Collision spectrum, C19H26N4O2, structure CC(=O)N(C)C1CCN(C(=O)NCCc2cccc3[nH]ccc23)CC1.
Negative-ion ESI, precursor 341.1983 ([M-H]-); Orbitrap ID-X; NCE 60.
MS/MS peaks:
41.9980 42
72.0449 7
129.0580 6
130.0656 100
